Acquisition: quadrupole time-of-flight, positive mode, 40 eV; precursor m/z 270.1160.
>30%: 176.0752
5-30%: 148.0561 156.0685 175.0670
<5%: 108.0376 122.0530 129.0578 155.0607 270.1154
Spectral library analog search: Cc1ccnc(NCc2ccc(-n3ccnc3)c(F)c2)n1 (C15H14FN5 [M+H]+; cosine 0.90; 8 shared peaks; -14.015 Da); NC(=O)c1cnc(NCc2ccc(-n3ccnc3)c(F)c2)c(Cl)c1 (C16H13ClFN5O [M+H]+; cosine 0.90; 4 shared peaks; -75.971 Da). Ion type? [M+H]+. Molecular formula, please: C14H12FN5. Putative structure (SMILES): Fc1cc(CNc2cnccn2)ccc1-n1ccnc1.
